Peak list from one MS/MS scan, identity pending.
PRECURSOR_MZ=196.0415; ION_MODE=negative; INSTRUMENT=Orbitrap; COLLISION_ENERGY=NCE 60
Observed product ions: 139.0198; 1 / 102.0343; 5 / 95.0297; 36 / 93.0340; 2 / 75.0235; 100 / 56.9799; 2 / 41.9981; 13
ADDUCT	[M-H]-
FORMULA	C9H8FNO3
SMILES	O=C(O)CNC(=O)c1ccccc1F
NAME	2-[(2-fluorophenyl)carbonylamino]acetic acid
